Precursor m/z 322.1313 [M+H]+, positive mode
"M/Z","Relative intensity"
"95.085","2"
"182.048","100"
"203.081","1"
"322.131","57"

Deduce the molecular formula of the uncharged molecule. C16H20ClN3O2
Exercise: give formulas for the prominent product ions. 182.048 C8H9ClN3+
Any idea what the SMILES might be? Cn1c(NC(=O)CCC2CCOCC2)nc2c(Cl)cccc21
MS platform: Orbitrap ID-X
Collision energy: 20% (normalized)
